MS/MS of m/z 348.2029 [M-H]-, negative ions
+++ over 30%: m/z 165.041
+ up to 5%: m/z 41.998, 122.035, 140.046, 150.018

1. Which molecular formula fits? C17H27N5O3
2. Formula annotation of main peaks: 165.041 C6H5N4O2-; 150.018 C5H2N4O2-
3. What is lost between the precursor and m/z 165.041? C11H21NO
4. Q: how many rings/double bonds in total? 7
5. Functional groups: amide; imidazole; pyrimidine
6. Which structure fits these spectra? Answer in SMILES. CC(C)CN(CC(C)C)C(=O)CCn1c(=O)c2[nH]cnc2n(C)c1=O
7. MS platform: Orbitrap ID-X
8. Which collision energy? 45% (normalized)
